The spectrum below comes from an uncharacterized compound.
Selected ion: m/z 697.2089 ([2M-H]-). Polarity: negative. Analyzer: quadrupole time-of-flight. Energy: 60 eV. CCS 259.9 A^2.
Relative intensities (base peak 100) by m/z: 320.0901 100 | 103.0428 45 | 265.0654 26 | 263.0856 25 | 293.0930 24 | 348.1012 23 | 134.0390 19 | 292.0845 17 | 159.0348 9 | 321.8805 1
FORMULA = C17H12FN7O
SMILES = O=C(Nc1ccc(-c2nnn[nH]2)cc1)c1cc(F)ccc1-n1cccn1
NAME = 5-fluoro-2-(1H-pyrazol-1-yl)-N-[4-(1H-1,2,3,4-tetrazol-5-yl)phenyl]benzamide
